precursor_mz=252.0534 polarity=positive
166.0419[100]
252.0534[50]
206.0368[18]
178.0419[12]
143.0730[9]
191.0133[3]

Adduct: [M+H]+
Formula: C11H10ClN3O2
Smiles: CCc1c(C(=O)O)nnn1-c1cccc(Cl)c1
Instrument: Orbitrap ID-X
Collision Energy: NCE 20%
